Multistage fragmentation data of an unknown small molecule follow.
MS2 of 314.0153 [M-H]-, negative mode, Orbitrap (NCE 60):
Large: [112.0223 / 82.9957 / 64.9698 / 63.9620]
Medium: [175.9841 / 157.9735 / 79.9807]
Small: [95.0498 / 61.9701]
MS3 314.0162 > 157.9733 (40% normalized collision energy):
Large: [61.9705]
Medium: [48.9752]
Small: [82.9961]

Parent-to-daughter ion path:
C12H12NO5S2- -(C7H8O4)-> C5H4NOS2-
Q: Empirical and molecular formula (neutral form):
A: C12H13NO5S2
Q: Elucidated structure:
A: Cc1oc(C)c(S(=O)(=O)NCc2ccsc2)c1C(=O)O
